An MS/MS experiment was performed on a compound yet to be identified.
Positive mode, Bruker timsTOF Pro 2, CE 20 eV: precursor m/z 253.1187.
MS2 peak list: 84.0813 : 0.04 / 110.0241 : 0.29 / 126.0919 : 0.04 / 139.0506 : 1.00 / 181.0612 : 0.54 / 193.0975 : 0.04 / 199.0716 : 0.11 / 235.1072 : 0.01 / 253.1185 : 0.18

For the [M+H]+ case the neutral comes to 253.1187 - 1.0073 = 252.1114 Da.
A 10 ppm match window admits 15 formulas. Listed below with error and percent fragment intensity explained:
C12H22ClFS -0.2 ppm, 6%
C12H16N2O4 +1.7 ppm, 99%
C10H18F2N2OS +2.5 ppm, 36%
C7H17ClN6O2 +5.0 ppm, 38%
Formula C12H16N2O4 matches the most product ion signal (+1.7 ppm, 6 rings plus double bonds).
Consistent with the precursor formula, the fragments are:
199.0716 C8H11N2O4+, loss of C4H6
193.0975 C10H13N2O2+, loss of acetic acid (C2H4O2)
181.0612 C8H9N2O3+, loss of C4H8O
139.0506 C6H7N2O2+, loss of C6H10O2
126.0919 C7H12NO+, loss of C5H5NO3
110.0241 C5H4NO2+, loss of C7H13NO2
84.0813 C5H10N+, loss of C7H7NO4
Substructures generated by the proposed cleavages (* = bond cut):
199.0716 *N(CCC(=O)O)C(=O)c1ncoc1C
193.0975 *CN(CC1CC1)C(=O)c1ncoc1C
181.0612 *C(=O)CCN(*)C(=O)c1ncoc1C
110.0241 *C(=O)c1ncoc1C
We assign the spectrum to 3-[N-(cyclopropylmethyl)-1-(5-methyl-1,3-oxazol-4-yl)formamido]propanoic acid, formula C12H16N2O4, SMILES Cc1ocnc1C(=O)N(CCC(=O)O)CC1CC1.
